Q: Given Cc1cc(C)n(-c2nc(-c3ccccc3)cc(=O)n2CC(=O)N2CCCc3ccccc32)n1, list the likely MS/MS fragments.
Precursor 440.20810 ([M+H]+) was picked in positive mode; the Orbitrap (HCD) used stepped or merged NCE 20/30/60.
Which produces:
<msms>
  <peak m_z="91.05396" intensity="27" annotation="C7H7+"/>
  <peak m_z="97.07575" intensity="62" annotation="C5H9N2+"/>
  <peak m_z="109.07578" intensity="523"/>
  <peak m_z="118.06486" intensity="991" annotation="C8H8N+"/>
  <peak m_z="137.08326" intensity="23"/>
  <peak m_z="146.05986" intensity="171" annotation="C9H8NO+"/>
  <peak m_z="146.09623" intensity="102" annotation="C10H12N+"/>
  <peak m_z="171.05531" intensity="49" annotation="C10H7N2O+"/>
  <peak m_z="174.09132" intensity="84" annotation="C11H12NO+"/>
  <peak m_z="249.11327" intensity="28" annotation="C15H13N4+"/>
  <peak m_z="267.12416" intensity="110" annotation="C15H15N4O+"/>
  <peak m_z="279.12418" intensity="446" annotation="C16H15N4O+"/>
  <peak m_z="307.11897" intensity="999" annotation="C17H15N4O2+"/>
  <peak m_z="440.20774" intensity="461" annotation="C26H26N5O2+"/>
</msms>
